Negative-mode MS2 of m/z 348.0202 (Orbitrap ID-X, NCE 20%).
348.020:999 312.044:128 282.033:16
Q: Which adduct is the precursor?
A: [M-H]-
Q: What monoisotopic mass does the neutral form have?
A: 349.0288
Q: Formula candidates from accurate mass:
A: C12H12FNO8S (+2.0 ppm), C9H17Cl2N3O5S (+2.5 ppm), C13H11ClF3N3OS (+3.2 ppm), C15H12ClN3O3S (-3.8 ppm); 55 CHNOPSFCl formulas within 5 ppm
Q: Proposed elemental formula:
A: C15H12ClN3O3S
Q: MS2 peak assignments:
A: 312.044 C15H10N3O3S-
Q: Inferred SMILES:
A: O=C(CCl)Nc1cccc(NC2=NS(=O)(=O)c3ccccc32)c1
